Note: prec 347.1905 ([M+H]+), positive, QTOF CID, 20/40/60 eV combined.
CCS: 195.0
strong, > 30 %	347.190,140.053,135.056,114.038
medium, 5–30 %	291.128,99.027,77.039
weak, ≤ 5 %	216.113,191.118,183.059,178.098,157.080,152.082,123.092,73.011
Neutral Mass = 346.1827
Formula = C18H26N4OS
Rdbe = 8
Smiles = Cc1nc(C)c(C(C)NC(=O)c2cc(C3CC3)nn2C(C)(C)C)s1
